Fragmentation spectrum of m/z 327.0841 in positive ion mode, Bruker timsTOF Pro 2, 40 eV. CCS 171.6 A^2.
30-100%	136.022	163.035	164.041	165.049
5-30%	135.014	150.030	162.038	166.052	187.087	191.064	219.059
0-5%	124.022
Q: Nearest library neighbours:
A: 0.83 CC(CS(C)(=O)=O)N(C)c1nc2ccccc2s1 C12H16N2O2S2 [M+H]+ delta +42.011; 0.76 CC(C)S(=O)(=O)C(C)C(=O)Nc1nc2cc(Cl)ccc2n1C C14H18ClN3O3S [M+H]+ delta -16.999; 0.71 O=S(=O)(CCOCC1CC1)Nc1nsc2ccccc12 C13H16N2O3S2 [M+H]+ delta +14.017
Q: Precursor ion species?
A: [M+H]+
Q: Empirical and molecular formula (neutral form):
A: C14H18N2O3S2
Q: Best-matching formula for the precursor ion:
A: C14H19N2O3S2+
Q: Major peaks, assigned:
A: 165.049 C8H9N2S+; 164.041 C8H8N2S+; 136.022 C7H6NS+
Q: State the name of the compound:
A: N-(1,3-benzothiazol-2-yl)-N-methyl-2-(propane-1-sulfonyl)propanamide
Q: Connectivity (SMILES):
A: CCCS(=O)(=O)C(C)C(=O)N(C)c1nc2ccccc2s1
